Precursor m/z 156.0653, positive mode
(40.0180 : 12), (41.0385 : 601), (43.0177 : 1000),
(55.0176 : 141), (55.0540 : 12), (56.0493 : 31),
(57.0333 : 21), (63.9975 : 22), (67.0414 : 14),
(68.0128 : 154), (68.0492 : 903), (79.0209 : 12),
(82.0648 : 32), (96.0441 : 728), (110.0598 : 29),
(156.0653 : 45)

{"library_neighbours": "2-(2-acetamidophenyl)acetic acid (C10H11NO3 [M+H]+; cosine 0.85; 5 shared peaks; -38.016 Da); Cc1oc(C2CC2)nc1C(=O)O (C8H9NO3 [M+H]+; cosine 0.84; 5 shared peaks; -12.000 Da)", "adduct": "[M+H]+", "neutral_mass": "155.0582", "formula": "C7H9NO3", "precursor_ion": "C7H10NO3+", "fragments": "96.0441 C5H6NO+, 82.0648 C5H8N+, 68.0492 C4H6N+, 68.0128 C3H2NO+, 56.0493 C3H6N+", "smiles": "CCc1nc(C(=O)O)c(C)o1", "instrument": "Orbitrap ID-X", "collision_energy": "60% (normalized)"}
